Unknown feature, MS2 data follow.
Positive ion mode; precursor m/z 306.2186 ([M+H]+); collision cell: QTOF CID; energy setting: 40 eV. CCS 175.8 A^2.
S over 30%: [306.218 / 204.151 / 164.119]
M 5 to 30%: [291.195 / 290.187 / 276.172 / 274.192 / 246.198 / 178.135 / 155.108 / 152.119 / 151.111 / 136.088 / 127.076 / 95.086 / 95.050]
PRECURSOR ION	C17H28N3O2+
FORMULA	C17H27N3O2
SMILES	COC(=O)C1CCN(c2ccnc(C(C)(C)C)n2)C1C(C)C
